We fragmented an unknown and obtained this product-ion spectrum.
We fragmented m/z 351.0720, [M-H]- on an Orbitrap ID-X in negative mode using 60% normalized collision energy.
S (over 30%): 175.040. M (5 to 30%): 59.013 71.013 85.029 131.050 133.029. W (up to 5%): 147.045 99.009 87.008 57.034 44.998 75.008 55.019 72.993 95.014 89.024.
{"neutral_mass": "352.0794", "precursor_ion": "C16H15O9-", "fragments": "175.040 C10H7O3-; 147.045 C9H7O2-; 133.029 C8H5O2-; 131.050 C9H7O-; 99.009 C4H3O3-; 85.029 C4H5O2-; 71.013 C3H3O2-; 59.013 C2H3O2-", "neutral_losses": "C6H8O6 (an anhydro-hexuronic acid) to 175.040", "diagnostic_ions": "59.013 = acetate or sugar cross-ring ion", "formula": "C16H16O9", "rdbe": "9", "class": "Coumarins and derivatives / Coumarin glycosides", "groups": "carboxylic acid, alcohol, glycoside, benzene ring", "smiles": "Cc1cc(=O)oc2cc(OC3OC(C(=O)O)C(O)C(O)C3O)ccc12"}
